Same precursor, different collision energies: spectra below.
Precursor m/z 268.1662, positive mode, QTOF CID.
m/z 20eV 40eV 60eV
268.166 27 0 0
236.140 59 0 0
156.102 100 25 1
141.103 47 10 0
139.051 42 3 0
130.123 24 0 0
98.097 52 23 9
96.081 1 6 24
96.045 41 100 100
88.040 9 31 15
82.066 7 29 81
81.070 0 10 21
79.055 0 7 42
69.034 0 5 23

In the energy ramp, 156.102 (C8H14NO2+) starts as the base peak and 96.045 (C5H6NO+) ends as it.
adduct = [M+H]+
fragments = 236.140 C12H18N3O2+; 156.102 C8H14NO2+; 141.103 C7H13N2O+; 139.051 C6H7N2O2+; 130.123 C7H16NO+; 98.097 C6H12N+; 96.081 C6H10N+; 96.045 C5H6NO+
formula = C13H21N3O3
name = 4-methoxy-4-methyl-N-[(5-methyl-1,3-oxazol-4-yl)methyl]piperidine-1-carboxamide
smiles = COC1(C)CCN(C(=O)NCc2ncoc2C)CC1
